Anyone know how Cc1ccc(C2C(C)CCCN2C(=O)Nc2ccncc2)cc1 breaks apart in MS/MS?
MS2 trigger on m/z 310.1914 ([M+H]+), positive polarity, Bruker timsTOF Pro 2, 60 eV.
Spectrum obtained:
- tall [> 30 %]: 105.070; 121.040
- medium [5–30 %]: 77.039; 79.054; 84.081; 91.054; 95.060; 103.054; 115.055; 116.062; 117.070; 119.086; 128.062; 129.070; 130.076; 131.085; 143.086; 145.101; 200.107
- short [≤ 5 %]: 78.034
